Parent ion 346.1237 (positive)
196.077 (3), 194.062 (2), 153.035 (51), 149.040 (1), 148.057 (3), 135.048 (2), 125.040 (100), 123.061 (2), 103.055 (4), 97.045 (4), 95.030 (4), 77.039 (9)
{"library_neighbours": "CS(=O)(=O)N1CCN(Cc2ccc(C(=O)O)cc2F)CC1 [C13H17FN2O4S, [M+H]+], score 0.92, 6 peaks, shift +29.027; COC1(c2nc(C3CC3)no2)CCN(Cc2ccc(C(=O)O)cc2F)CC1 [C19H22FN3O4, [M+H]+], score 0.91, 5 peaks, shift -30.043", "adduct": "[M+H]+", "candidate_formulas": "C15H24NO4PS (+0.2 ppm), C14H20FN3O4S (+1.6 ppm), C9H15F4N7O3 (-2.4 ppm), C11H18F3N3O6 (+4.8 ppm), C22H19NOS (-6.7 ppm); 70 CHNOPSFCl formulas within 10 ppm", "formula": "C14H20FN3O4S", "groups": "carboxylic acid, tertiary amine, sulfonamide, benzene ring, piperazine, aryl fluoride", "smiles": "c1cc(C(=O)O)cc(F)c1CN1CCN(S(=O)(=O)N(C)C)CC1", "name": "4-{[4-(dimethylsulfamoyl)piperazin-1-yl]methyl}-3-fluorobenzoic acid", "instrument": "Bruker timsTOF Pro 2", "collision_energy": "60 eV", "ccs": "177.7"}
